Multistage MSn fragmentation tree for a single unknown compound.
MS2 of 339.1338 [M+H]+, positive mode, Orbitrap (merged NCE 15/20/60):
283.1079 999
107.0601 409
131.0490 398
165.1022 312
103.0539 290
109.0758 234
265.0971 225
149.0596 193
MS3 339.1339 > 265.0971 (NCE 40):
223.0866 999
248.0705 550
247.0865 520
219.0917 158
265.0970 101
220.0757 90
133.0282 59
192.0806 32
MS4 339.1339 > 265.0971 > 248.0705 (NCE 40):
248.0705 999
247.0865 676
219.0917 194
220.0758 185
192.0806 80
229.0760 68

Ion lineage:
C19H19N2O4+ -(C3H6O2)-> C16H13N2O2+ -(H3N)-> C16H10NO2+
Formula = C19H18N2O4
Smiles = CCC(=O)Nc1ccc(NC(=O)CC2OC(=O)c3ccccc32)cc1
